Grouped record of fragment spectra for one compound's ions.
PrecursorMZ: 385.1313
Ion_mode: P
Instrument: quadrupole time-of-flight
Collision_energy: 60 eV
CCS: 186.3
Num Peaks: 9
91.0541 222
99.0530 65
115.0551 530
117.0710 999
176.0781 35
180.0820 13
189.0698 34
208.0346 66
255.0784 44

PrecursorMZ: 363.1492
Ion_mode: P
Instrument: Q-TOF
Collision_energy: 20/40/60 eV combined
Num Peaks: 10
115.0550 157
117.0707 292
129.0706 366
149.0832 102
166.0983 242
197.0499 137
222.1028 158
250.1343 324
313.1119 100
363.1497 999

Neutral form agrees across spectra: 362.1421 from 385.1313 as [M+Na]+, 362.1419 from 363.1492 as [M+H]+.
Which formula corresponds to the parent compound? C17H22N4O3S. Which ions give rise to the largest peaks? from the [M+H]+ precursor, 197.0499 C7H9N4OS+, 166.0983 C8H12N3O+, 149.0832 C7H9N4+, 117.0707 C9H9+, 115.0550 C9H7+. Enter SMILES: COCc1nc2n(n1)CCCC2NS(=O)(=O)C1Cc2ccccc2C1.
